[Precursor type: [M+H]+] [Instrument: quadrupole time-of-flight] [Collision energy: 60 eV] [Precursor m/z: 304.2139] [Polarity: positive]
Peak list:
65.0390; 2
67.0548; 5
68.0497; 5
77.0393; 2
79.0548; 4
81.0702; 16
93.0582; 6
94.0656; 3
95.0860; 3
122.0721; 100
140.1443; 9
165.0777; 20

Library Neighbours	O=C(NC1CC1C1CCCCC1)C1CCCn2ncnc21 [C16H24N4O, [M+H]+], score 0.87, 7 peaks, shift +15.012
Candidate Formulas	C13H26FN5O2 (-1.4 ppm), C16H25N5O (+2.4 ppm), C16H33NS2 (+3.9 ppm), C15H29NO5 (+6.8 ppm); 8 CHNOPSFCl formulas within 10 ppm
Formula	C16H25N5O
Rdbe	7
Smiles	O=C(NCc1nnc2n1CCC2)N1CCC2CCCCC2C1
